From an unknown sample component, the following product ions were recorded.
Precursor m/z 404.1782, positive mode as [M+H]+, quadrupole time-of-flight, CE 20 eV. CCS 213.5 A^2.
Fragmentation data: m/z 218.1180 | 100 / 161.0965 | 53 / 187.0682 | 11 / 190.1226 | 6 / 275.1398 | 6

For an [M+H]+ ion, the uncharged species has mass 404.1782 - 1.0073 = 403.1709 Da.
Elemental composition C21H23F2N3O3 (+0.4 ppm, RDBE 11), picked from 110 formulas within 10 ppm.
Sub-formulas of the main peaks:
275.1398 C15H19N2O3+, loss of C6H5F2N
218.1180 C13H16NO2+, loss of C8H8F2N2O
190.1226 C12H16NO+, loss of C9H8F2N2O2
187.0682 C8H9F2N2O+, loss of C13H15NO2
161.0965 C11H13O+, loss of C10H11F2N3O2
Substructures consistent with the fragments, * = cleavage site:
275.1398 *C(=O)CNC(=O)CNC(=O)c1ccc(C(C)(C)C)cc1
218.1180 *C(=O)CNC(=O)c1ccc(C(C)(C)C)cc1
190.1226 *CNC(=O)c1ccc(C(C)(C)C)cc1
187.0682 *NCC(=O)Nc1ccc(F)c(F)c1
Correct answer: CC(C)(C)c1ccc(C(=O)NCC(=O)NCC(=O)Nc2ccc(F)c(F)c2)cc1 with formula C21H23F2N3O3
